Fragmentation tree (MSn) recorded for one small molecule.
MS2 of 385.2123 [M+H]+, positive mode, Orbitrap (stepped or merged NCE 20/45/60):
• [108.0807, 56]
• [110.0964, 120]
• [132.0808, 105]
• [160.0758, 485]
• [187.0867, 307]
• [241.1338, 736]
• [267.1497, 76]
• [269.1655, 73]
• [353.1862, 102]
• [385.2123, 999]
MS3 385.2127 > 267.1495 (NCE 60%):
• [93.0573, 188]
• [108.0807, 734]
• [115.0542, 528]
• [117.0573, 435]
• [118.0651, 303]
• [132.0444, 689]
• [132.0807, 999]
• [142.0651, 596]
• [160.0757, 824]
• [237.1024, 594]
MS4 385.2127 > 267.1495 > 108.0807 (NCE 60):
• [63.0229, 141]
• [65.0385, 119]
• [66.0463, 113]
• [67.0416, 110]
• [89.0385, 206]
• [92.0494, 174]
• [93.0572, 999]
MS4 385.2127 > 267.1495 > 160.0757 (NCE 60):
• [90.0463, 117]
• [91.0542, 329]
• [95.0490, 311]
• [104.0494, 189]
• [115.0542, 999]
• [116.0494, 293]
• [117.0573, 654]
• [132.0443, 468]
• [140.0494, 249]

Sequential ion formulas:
C22H29N2O4+ -(C5H10O3)-> C17H19N2O+ -(C10H9NO)-> C7H10N+
C22H29N2O4+ -(C5H10O3)-> C17H19N2O+ -(C7H9N)-> C10H10NO+
FORMULA: C22H28N2O4
SMILES: C1CC2(C(=O)Nc3ccccc32)C2CC(C(=COC)C(=O)OC)C(CC)CN12
REPORTED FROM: Uncaria rhynchophylla, Uncaria tomentosa, Uncaria attenuata, among others
